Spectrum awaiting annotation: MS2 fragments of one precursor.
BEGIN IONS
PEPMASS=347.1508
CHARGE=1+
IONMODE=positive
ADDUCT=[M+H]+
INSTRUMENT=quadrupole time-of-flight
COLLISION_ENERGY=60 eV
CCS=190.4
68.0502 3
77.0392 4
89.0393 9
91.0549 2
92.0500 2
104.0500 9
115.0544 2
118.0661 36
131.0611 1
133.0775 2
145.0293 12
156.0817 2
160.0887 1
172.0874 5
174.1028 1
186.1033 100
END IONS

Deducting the [M+H]+ adduct from the precursor gives 347.1508 - 1.0073 = 346.1435 Da.
Searched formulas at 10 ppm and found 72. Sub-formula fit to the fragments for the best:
C13H18N10S -0.4 ppm, 100%
C15H21F3N4S -1.1 ppm, 100%
C20H18N4O2 +1.6 ppm, 100%
C17H19FN4O3 -1.7 ppm, 100%
C15H19ClN8 +4.1 ppm, 100%
Fragment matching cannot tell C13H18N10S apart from C20H18N4O2; the correct formula is C20H18N4O2 (+1.6 ppm, RDBE 14).
Observed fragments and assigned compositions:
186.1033 C11H12N3+, loss of C9H7NO2
172.0874 C10H10N3+, loss of C10H9NO2
145.0293 C9H5O2+, loss of C11H14N4
118.0661 C8H8N+, loss of C12H11N3O2
89.0393 C7H5+, loss of C13H14N4O2
Putative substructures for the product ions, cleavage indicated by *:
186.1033 *CCc1nnc(-c2ccccc2)n1C
172.0874 *Cc1nnc(-c2ccccc2)n1C
145.0293 *C(=O)c1cc2ccccc2o1
Answer: C20H18N4O2, Cn1c(CCNC(=O)c2cc3ccccc3o2)nnc1-c1ccccc1
